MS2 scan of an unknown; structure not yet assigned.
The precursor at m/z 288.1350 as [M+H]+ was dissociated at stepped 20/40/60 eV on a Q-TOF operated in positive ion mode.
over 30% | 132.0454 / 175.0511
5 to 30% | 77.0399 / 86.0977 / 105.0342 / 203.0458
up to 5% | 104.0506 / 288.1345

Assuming [M+H]+, subtracting the adduct gives 288.1350 - 1.0073 = 287.1277 Da for the neutral.
Got 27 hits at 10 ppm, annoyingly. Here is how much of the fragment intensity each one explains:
C8H17N9OS +0.2 ppm, 100%
C12H18FN3O4 -1.4 ppm, 100%
C15H17N3O3 +2.5 ppm, 100%
Tie-break: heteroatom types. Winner C15H17N3O3 (+2.5 ppm, RDBE 9); runner-up C8H17N9OS needs more element kinds.
Explained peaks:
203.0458 C10H7N2O3+, loss of C5H11N
175.0511 C9H7N2O2+, loss of C6H11NO
86.0977 C5H12N+, loss of C10H6N2O3
77.0399 C6H5+, loss of C9H13N3O3; phenyl
Fragments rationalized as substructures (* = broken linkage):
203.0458 *C(=O)Cn1c(=O)[nH]c(=O)c2ccccc21
175.0511 *Cn1c(=O)[nH]c(=O)c2ccccc21
86.0977 *N1CCC(C)C1
Taken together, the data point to CC1CCN(C(=O)Cn2c(=O)[nH]c(=O)c3ccccc32)C1 (C15H17N3O3).
